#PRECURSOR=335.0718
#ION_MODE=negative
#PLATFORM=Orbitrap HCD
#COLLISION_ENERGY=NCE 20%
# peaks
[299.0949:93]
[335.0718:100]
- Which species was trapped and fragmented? [M+Cl]-
- Exact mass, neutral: 300.1029
- MolecularFormula: C17H17ClN2O
- Determine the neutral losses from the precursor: ClH (hydrogen chloride) to 299.0949
- Report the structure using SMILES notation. c1cc(NC(=O)NC2CCCc3ccccc32)ccc1Cl
